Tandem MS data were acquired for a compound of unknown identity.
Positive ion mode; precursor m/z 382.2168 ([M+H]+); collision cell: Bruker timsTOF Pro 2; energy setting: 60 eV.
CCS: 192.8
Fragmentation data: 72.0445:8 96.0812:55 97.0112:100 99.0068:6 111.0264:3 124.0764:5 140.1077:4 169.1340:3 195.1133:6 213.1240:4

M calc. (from [M+H]+): 382.2168 - 1.0073 = 381.2095 Da
Elemental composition C19H31N3O3S (+2.4 ppm, RDBE 6), picked from 45 formulas within 10 ppm.
Consistent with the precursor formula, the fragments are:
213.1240 C10H17N2O3+, loss of C9H15NS
195.1133 C10H15N2O2+, loss of C9H17NOS
169.1340 C9H17N2O+, loss of C10H15NO2S
140.1077 C8H14NO+, loss of C11H18N2O2S
124.0764 C7H10NO+, loss of C12H22N2O2S
97.0112 C5H5S+, loss of C14H27N3O3
96.0812 C6H10N+, loss of C13H22N2O3S
72.0445 C3H6NO+, loss of C16H26N2O2S
Our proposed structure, CC(C)CC(NC(=O)N1CCCC(O)(CC(=O)N(C)C)C1)c1cccs1, matches the formula C19H31N3O3S.
